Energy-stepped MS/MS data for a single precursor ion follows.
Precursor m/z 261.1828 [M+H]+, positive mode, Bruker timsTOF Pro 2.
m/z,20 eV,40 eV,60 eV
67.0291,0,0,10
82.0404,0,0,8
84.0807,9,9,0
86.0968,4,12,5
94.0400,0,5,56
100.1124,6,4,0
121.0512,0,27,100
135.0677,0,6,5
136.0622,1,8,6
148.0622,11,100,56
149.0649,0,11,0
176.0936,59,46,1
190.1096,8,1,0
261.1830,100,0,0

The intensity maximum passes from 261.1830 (C13H21N6+) at low energy to 121.0512 (C5H5N4+) at high energy.
fragments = 176.0936 C8H10N5+, 148.0622 C6H6N5+, 121.0512 C5H5N4+, 86.0968 C5H12N+
formula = C13H20N6
smiles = CCN1CCCN(c2nccn3cnnc23)C(C)C1
